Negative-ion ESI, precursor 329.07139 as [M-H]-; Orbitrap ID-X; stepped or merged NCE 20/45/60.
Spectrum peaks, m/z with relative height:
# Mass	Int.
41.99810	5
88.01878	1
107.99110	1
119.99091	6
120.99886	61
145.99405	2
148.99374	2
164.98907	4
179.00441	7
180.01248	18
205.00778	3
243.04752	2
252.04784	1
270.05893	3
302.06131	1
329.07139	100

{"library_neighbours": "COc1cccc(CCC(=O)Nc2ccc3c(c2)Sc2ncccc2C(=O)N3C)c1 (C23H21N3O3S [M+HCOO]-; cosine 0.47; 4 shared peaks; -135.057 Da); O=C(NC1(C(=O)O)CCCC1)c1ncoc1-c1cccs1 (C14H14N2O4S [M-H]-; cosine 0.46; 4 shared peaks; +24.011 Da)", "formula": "C15H14N4O3S", "fragments": "180.01248 C8H6NO2S-; 164.98907 C7H3NO2S-; 120.99886 C6H3NS-; 119.99091 C6H2NS-; 41.99810 CNO-", "smiles": "COC(=O)c1cc2[nH]c(C(=O)N3Cc4cnn(C)c4C3)cc2s1"}
